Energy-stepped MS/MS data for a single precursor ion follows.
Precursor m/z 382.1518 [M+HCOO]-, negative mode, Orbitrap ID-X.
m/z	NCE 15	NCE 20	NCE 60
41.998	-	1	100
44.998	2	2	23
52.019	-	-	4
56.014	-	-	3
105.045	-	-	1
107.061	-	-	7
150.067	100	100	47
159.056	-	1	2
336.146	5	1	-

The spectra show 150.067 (C7H8N3O-) as the strongest signal at low energy, with 41.998 (CNO-) taking its place at high energy.
{"fragments": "150.067 C7H8N3O-; 41.998 CNO-", "formula": "C18H19N5O2", "smiles": "CC(Cc1nc(-c2ccccc2)no1)NC(=O)c1n[nH]c2c1CCC2"}
